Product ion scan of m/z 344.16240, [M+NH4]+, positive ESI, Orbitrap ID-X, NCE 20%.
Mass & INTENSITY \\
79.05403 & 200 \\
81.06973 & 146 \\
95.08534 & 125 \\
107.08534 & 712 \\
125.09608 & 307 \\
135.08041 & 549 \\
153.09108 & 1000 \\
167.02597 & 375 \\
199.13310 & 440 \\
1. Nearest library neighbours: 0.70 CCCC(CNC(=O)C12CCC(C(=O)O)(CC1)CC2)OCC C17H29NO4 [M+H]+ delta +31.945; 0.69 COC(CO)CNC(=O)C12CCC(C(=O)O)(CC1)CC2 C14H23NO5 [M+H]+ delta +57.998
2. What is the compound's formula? C17H23ClO4
3. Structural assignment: CCOC(=O)C1(CCCCCCOc2ccc(Cl)cc2)CO1
4. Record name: Etomoxir
